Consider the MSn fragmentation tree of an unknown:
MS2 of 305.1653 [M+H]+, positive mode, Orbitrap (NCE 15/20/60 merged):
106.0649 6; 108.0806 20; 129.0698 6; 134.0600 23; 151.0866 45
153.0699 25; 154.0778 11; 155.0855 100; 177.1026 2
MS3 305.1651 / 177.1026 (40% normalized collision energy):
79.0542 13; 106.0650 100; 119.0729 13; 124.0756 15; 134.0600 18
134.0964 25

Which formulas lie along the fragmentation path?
C20H21N2O+, minus C10H8 gives C10H13N2O+
What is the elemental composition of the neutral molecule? C20H20N2O. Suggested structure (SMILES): Cc1ccc(N)cc1C(=O)NC(C)c1cccc2ccccc12.
